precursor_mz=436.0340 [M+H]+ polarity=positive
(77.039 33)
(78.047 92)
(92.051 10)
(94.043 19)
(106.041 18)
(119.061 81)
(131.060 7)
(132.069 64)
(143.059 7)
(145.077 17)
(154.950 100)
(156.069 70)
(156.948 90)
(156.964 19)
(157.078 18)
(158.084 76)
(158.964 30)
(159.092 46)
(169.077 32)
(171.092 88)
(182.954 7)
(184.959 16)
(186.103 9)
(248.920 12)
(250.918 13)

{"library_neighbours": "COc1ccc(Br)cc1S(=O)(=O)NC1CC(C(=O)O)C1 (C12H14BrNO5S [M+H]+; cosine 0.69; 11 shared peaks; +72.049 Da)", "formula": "C18H18BrN3O3S", "precursor_ion": "C18H19BrN3O3S+", "fragments": "171.092 C11H11N2+, 158.084 C10H10N2+, 154.950 C6H4Br+, 119.061 C7H7N2+, 78.047 C6H6+", "groups": "methoxy, sulfonamide, benzene ring, pyrrolidine, imidazole, aryl bromide", "smiles": "COc1ccc(Br)cc1S(=O)(=O)N1CCCC1c1nc2ccccc2[nH]1", "instrument": "Bruker timsTOF Pro 2", "collision_energy": "60 eV", "ccs": "191.3"}
